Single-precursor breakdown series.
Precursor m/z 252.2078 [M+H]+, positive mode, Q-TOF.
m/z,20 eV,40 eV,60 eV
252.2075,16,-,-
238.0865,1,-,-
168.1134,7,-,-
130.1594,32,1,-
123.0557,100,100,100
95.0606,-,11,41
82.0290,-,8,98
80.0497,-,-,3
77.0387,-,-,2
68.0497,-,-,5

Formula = C14H25N3O
Smiles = CCC(CC)CN(CC)C(=O)c1nc(C)[nH]c1C
